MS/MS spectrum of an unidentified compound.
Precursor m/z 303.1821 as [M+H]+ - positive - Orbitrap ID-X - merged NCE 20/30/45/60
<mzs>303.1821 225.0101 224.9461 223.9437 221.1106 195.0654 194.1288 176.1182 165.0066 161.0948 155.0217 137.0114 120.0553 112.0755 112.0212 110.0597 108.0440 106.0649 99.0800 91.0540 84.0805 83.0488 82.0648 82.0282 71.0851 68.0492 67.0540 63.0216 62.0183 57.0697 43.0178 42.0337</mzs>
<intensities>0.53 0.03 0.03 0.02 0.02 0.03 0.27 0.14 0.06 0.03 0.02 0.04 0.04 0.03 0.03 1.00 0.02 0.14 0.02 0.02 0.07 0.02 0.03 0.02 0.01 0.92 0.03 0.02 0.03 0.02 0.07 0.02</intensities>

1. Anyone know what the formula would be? C16H22N4O2
2. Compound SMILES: Cc1noc(C)c1CN1CCCC(c2nc(C3CC3)no2)C1
